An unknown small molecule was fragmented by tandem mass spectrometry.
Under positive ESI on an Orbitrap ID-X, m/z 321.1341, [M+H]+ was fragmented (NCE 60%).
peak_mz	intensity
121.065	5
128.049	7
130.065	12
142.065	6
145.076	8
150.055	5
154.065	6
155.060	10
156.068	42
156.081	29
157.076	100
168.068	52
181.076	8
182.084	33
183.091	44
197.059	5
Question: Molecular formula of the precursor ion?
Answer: C18H17N4O2+
Question: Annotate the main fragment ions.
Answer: 183.091 C12H11N2+, 168.068 C11H8N2+, 157.076 C10H9N2+
Question: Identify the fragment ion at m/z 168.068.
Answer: C11H8N2+
Question: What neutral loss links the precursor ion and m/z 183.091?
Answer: C6H6N2O2
Question: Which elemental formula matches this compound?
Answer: C18H16N4O2
Question: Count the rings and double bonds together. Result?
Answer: 13
Question: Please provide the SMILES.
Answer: NC(=O)c1cc(OC2CN(c3ccnc4ccccc34)C2)ccn1
